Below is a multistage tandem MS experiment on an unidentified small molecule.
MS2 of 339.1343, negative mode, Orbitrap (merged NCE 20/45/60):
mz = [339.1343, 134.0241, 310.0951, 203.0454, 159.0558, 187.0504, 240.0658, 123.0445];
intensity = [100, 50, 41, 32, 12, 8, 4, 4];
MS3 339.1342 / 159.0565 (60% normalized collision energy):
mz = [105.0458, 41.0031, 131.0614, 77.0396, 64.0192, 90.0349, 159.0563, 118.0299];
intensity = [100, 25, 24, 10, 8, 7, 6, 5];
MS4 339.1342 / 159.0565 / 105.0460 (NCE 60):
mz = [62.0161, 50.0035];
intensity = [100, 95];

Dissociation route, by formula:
C19H19N2O4-, minus C10H12O3 gives C9H7N2O-, minus C3H2O gives C6H5N2-
What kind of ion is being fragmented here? [M-H]-. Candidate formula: C19H20N2O4. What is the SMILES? CCOc1ccc(-c2n[nH]c(C)c2Oc2cccc(OC)c2)c(O)c1.
